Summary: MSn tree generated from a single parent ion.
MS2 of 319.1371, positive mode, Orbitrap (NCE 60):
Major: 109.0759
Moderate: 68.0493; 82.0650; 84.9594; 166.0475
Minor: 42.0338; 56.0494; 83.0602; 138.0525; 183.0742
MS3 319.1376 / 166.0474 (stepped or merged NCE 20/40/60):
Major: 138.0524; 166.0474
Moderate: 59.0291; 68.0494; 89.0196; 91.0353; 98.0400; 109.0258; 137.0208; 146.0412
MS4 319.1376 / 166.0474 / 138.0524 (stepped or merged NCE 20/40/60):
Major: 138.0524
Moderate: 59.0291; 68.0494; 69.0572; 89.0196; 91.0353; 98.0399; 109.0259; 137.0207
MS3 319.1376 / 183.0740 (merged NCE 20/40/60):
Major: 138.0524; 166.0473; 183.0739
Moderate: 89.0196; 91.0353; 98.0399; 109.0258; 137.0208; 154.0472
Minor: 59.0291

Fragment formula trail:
C13H18F3N4O2+, minus C7H11N3O gives C6H7F3NO+, minus CO gives C5H7F3N+
C13H18F3N4O2+, minus C7H8N2O gives C6H10F3N2O+
Ion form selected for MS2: [M+H]+. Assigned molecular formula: C13H17F3N4O2. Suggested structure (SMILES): CC(C(=O)N1CC(C(N)=O)C(C(F)(F)F)C1)c1cnn(C)c1.
